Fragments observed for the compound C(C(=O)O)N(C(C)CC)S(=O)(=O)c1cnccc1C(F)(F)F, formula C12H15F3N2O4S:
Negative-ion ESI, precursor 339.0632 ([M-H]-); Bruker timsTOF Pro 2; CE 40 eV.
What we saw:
above 30% of base peak: m/z 146.0222
5-30%: m/z 162.0171
